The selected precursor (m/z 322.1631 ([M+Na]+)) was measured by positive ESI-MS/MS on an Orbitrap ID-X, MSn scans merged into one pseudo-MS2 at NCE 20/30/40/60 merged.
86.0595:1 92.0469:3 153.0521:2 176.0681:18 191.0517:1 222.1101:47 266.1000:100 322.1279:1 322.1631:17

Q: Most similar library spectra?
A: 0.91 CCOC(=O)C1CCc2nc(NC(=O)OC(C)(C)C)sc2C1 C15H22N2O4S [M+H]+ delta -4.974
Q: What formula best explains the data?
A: C15H25NO5
Q: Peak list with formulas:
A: 266.1000 C11H17NNaO5+; 222.1101 C10H17NNaO3+; 176.0681 C8H11NNaO2+; 92.0469 C4H7NNa+
Q: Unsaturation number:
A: 4
Q: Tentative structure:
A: CCOC(=O)C(C)C(=O)C1CCCN1C(=O)OC(C)(C)C
